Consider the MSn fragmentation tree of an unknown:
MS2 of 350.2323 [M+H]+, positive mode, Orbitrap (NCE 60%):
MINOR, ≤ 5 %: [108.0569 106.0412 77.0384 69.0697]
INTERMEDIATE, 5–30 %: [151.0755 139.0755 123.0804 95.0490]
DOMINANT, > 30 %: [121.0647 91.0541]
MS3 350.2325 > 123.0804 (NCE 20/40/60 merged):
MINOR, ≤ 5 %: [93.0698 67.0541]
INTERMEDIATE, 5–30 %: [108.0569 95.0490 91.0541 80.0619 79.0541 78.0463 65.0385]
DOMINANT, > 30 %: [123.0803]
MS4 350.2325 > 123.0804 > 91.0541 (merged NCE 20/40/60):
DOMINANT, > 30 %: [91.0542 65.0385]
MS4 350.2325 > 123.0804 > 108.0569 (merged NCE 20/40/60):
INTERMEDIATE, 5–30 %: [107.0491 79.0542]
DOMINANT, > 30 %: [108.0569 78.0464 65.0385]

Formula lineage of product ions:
C20H32NO4+ -(C12H21NO3)-> C8H11O+ -(CH4O)-> C7H7+
C20H32NO4+ -(C12H21NO3)-> C8H11O+ -(CH3)-> C7H8O+
Formula	C20H31NO4
Smiles	COc1ccc(OC)c(CN(CCO)C(=O)CC2CCCCCC2)c1
